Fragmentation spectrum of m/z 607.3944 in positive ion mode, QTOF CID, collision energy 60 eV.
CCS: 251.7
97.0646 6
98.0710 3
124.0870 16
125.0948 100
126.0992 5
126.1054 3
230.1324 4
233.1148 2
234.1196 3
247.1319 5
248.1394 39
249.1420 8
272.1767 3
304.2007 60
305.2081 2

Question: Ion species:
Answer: [2M+H]+
Question: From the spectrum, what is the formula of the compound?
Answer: C17H25N3O2
Question: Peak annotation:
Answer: 304.2007 C17H26N3O2+; 248.1394 C13H18N3O2+; 124.0870 C6H10N3+; 97.0646 C6H9O+
Question: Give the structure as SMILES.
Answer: CCn1c(C)nnc1COc1ccc(OC)cc1C(C)(C)C
